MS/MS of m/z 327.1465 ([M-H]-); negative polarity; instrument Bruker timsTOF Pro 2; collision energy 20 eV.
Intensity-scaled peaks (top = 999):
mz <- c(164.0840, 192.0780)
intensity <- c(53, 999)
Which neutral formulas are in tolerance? C17H20N4O3 (+0.7 ppm), C14H24ClF3N2O (+2.6 ppm), C9H24N6O5S (+2.7 ppm), C12H29ClN4S2 (+4.8 ppm), C11H22F2N4O5 (-6.2 ppm); 45 CHNOPSFCl formulas within 10 ppm. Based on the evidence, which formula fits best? C17H20N4O3. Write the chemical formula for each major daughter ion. 192.0780 C9H10N3O2-; 164.0840 C8H10N3O-. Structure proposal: COc1ccc(N2CC(C(=O)Nc3c(C)n[nH]c3C)CC2=O)cc1.
